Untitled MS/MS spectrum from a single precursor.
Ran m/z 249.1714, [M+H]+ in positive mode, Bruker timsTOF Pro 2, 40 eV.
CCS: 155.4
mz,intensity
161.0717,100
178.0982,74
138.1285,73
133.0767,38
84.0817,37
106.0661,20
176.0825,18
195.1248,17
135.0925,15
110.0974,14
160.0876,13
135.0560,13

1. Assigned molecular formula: C13H20N4O
2. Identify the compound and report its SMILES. NC(=O)c1cn[nH]c1C1CCCCN1CC1CC1
